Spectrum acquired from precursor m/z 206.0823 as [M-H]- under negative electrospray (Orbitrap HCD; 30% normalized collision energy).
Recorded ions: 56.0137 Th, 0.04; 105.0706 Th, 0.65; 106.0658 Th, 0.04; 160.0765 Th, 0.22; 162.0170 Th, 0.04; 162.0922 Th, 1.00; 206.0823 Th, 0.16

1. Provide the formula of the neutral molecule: C11H13NO3
2. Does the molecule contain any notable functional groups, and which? carboxylic acid, amide, benzene ring
3. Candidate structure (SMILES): Cc1cc(C)cc(C(=O)NCC(=O)O)c1
4. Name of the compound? 3,5-dimethylbenzoic acid glycine
